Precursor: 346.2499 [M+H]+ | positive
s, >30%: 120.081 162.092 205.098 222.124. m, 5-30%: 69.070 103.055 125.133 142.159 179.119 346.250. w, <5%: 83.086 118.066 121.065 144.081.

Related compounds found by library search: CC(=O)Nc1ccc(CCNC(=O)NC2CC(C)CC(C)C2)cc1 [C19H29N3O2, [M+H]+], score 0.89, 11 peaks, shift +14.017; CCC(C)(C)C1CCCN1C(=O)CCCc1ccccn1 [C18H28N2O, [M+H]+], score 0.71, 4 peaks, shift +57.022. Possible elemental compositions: C20H31N3O2 (+2.9 ppm), C10H29F2N9O2 (+4.0 ppm), C13H28FN9O (+7.4 ppm); 14 CHNOPSFCl formulas within 10 ppm. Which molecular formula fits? C20H31N3O2. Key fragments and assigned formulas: 222.124 C11H16N3O2+, 205.098 C11H13N2O2+, 179.119 C10H15N2O+, 162.092 C10H12NO+, 142.159 C9H20N+, 125.133 C9H17+, 120.081 C8H10N+, 69.070 C5H9+. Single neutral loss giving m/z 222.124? C9H16. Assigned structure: CC(=O)Nc1ccc(CCNC(=O)NC2CCC(C)(C)CC2C)cc1. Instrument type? Bruker timsTOF Pro 2. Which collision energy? 20/40/60 eV combined. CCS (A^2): 181.3.
